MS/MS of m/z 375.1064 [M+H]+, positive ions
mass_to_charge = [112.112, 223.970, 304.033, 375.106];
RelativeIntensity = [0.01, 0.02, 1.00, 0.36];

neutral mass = 374.0986
formula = C17H24Cl2N2OS
fragments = 304.033 C13H16Cl2NOS+
smiles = CN(C(=O)Cc1cc(Cl)sc1Cl)C1CCCCC1N1CCCC1
instrument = Orbitrap ID-X
collision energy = 20% (normalized)
